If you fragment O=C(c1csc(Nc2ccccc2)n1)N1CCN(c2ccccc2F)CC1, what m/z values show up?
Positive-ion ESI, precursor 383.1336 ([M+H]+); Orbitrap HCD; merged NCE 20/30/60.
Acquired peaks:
mz,intensity
383.1333,100
340.0912,17
246.0696,65
221.0381,78
175.0326,62
148.0215,16
135.0138,15
104.0494,22
